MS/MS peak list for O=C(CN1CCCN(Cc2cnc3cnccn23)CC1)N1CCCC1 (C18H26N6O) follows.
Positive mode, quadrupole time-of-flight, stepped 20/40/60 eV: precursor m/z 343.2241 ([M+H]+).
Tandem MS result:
343.2251 20
224.1766 16
210.1611 15
132.0564 100
111.0925 4
79.0302 3
